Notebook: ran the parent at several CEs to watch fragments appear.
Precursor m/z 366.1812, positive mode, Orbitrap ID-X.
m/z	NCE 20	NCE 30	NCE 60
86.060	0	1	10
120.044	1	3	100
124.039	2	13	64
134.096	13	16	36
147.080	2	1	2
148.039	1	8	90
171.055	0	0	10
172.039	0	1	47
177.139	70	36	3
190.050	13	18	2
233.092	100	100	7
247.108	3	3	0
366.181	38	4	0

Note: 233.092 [C12H13N2O3+] is the top peak at low CE, replaced by 120.044 [C7H6NO+] once the energy is high.
1. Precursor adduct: [M+H]+
2. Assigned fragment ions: 233.092 C12H13N2O3+, 190.050 C10H8NO3+, 177.139 C11H17N2+, 172.039 C10H6NO2+, 148.039 C8H6NO2+, 134.096 C9H12N+, 124.039 C6H6NO2+, 120.044 C7H6NO+
3. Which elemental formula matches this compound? C21H23N3O3
4. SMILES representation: CN1CCN(C(=O)CC2Oc3ccccc3NC2=O)C(c2ccccc2)C1
5. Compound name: 2-[2-(4-methyl-2-phenylpiperazin-1-yl)-2-oxoethyl]-3,4-dihydro-2H-1,4-benzoxazin-3-one
